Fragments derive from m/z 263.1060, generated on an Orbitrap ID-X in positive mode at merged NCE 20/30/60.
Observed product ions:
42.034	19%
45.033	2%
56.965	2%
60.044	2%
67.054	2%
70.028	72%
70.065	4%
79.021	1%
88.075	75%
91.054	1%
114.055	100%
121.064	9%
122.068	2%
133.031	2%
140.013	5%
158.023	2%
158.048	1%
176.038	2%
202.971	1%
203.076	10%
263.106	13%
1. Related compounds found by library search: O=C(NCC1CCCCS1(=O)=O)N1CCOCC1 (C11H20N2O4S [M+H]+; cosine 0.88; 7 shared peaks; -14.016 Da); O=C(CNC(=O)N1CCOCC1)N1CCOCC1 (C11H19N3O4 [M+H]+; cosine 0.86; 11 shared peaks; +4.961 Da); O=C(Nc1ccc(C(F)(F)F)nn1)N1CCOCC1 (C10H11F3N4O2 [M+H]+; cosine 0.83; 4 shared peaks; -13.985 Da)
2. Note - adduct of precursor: [M+H]+
3. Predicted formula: C10H18N2O4S
4. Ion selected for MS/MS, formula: C10H19N2O4S+
5. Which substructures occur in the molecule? sulfone, urea, morpholine
6. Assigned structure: O=C(NC1CCCS(=O)(=O)C1)N1CCOCC1
